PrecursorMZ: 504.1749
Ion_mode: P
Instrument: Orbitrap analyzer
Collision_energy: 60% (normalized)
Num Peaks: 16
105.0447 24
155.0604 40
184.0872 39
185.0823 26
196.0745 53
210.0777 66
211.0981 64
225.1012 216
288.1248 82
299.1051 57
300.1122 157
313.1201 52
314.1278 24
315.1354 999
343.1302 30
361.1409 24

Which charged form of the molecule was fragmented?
[M+H]+
Formula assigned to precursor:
C26H21F3N7O+
Product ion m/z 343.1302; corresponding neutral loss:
C7H6F3N
Q: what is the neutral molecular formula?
C26H20F3N7O
Superclass/class:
Benzene and substituted derivatives / Anilides
Which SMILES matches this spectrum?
Cc1ccc(C(=O)Nc2cccc(C(F)(F)F)c2)cc1Nc1nc(-c2cccnc2)nc2c1cnn2C
Title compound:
NVP-BHG712
